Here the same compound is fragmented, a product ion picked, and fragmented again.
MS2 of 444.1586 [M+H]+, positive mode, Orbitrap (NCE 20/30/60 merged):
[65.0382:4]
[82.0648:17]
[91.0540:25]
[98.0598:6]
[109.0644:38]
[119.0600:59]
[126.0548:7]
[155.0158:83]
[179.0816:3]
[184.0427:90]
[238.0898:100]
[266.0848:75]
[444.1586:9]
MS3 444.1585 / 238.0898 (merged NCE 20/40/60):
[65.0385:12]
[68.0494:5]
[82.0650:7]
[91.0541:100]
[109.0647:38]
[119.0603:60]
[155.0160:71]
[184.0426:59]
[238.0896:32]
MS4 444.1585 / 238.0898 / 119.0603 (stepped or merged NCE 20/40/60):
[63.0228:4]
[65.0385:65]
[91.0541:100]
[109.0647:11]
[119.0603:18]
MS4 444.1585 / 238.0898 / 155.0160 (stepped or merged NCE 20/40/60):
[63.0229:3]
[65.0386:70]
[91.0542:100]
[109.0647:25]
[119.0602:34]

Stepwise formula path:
C22H26N3O5S+, minus C10H10N2O3 gives C12H16NO2S+, minus C5H9N gives C7H7O2S+
Q: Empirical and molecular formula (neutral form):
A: C22H25N3O5S
Q: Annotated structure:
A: COc1cccc(-c2noc(C3CCN(S(=O)(=O)c4ccc(C)cc4)CC3)n2)c1OC
